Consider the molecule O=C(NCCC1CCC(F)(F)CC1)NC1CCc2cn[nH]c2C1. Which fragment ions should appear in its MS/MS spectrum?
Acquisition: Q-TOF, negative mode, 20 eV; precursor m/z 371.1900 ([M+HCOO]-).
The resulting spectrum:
119.0607, 12
185.1091, 5
205.1153, 26
325.1843, 100
371.1902, 27
